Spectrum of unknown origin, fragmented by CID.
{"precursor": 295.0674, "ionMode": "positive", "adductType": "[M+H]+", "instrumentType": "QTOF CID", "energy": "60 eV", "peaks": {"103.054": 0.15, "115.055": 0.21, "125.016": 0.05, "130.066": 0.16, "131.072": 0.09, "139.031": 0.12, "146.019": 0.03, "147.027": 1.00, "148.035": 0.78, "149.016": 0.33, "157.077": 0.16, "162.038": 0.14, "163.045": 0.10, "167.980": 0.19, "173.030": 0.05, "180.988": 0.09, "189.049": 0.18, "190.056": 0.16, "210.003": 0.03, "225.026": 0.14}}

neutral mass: 294.0594
fragments: 225.026 C10H10ClN2S+; 190.056 C10H10N2S+; 189.049 C10H9N2S+; 173.030 C10H7NS+; 125.016 C7H6Cl+
diagnostic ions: 125.016 = chlorobenzyl
formula: C14H15ClN2OS
rdbe: 8
groups: amide; benzene ring; thiazole; aryl chloride
smiles: Cc1sc(NC(=O)C(C)C)nc1-c1ccc(Cl)cc1
